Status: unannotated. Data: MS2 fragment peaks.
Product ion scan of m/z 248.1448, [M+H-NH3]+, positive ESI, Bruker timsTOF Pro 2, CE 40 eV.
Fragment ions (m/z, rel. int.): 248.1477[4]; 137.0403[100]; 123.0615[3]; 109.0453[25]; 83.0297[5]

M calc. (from [M+H-NH3]+): 248.1448 + 16.0193 = 264.1641 Da
9 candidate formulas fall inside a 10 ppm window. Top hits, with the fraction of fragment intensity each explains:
C15H21FN2O +1.1 ppm, 100%
C12H22F2N2O2 -3.3 ppm, 4%
C18H20N2 +5.4 ppm, 75%
C8H18F2N8 +6.9 ppm, 100%
C10H24N4O2S +7.9 ppm, 100%
Fragments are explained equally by C15H21FN2O and C8H18F2N8; identified formula C15H21FN2O (+1.1 ppm, RDBE 6).
Key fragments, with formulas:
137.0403 C8H6FO+, loss of C7H13N
109.0453 C7H6F+, loss of C8H13NO; fluorobenzyl
Candidate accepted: Cc1ccc(F)c(C(=O)N2CCCC(C)C2CN)c1, C15H21FN2O.
